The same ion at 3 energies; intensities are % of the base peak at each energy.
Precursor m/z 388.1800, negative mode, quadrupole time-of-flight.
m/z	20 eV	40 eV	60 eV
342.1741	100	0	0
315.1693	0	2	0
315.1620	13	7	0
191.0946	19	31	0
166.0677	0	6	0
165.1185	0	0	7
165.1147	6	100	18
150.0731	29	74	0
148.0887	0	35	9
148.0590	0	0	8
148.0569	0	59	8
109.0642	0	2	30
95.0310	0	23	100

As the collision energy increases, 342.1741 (C18H21FN5O-) gives way to 95.0310 (C6H4F-) as the dominant ion.
- Which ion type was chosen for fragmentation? [M+HCOO]-
- Fragment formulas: 342.1741 C18H21FN5O-, 315.1620 C17H20FN4O-, 165.1147 C8H13N4-, 150.0731 C9H9FN-, 148.0569 C9H7FN-, 95.0310 C6H4F-
- Give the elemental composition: C18H22FN5O
- Which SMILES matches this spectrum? CCc1nc2n(n1)CC(NC(=O)NC1CC1c1cccc(F)c1)CC2
